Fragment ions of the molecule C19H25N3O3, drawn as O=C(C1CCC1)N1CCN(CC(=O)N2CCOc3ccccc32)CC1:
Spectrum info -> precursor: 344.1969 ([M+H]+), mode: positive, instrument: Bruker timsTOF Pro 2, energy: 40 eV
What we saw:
| Peak m/z | rel. int. |
| --- | --- |
| 70.0655 | 0.04 |
| 82.0658 | 0.02 |
| 83.0492 | 0.05 |
| 84.0687 | 0.02 |
| 97.0769 | 0.03 |
| 99.0925 | 1.00 |
| 126.0921 | 0.14 |
| 152.1072 | 0.06 |
| 181.1344 | 0.62 |
| 262.1551 | 0.03 |
CCS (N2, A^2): 190.1
